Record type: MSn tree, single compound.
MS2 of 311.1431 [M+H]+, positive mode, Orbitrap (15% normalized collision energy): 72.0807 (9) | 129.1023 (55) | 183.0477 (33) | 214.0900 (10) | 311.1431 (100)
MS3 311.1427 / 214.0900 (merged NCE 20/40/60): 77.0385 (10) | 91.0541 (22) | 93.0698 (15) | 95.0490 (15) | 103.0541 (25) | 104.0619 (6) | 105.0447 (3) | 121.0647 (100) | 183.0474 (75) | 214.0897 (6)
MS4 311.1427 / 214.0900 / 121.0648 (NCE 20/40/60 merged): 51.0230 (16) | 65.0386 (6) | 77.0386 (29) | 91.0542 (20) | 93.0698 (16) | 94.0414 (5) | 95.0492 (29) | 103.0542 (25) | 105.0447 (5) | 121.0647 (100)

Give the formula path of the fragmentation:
C15H23N2O3S+, minus C5H7NO gives C10H16NO2S+
Composition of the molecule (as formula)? C15H22N2O3S
Proposed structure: CC(c1ccc(S(C)(=O)=O)cc1)N(C)C(=O)NC1CCC1
